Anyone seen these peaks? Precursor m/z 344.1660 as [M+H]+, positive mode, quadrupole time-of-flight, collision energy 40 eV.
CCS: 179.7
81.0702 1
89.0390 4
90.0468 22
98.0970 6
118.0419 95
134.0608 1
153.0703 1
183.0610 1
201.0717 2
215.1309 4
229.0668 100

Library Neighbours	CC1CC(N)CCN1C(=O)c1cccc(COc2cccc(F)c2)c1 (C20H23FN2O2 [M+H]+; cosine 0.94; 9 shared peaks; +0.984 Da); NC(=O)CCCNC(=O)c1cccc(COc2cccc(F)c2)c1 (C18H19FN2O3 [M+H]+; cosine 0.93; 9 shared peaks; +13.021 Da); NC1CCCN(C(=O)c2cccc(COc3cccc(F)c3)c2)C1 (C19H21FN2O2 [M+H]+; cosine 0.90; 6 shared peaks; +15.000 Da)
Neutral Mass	343.1584
Candidate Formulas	C20H22FNO3 (+1.0 ppm), C11H27FN5O2PS (-5.8 ppm), C18H21F4NO (+8.1 ppm), C15H28F3NS2 (-8.2 ppm), C17H26FNO3S (-8.8 ppm); 47 CHNOPSFCl formulas within 10 ppm
Formula	C20H22FNO3
Fragments	229.0668 C14H10FO2+, 215.1309 C14H17NO+, 98.0970 C6H12N+, 90.0468 C7H6+, 89.0390 C7H5+
Smiles	CC1(CO)CCCN1C(=O)c1cccc(COc2cccc(F)c2)c1
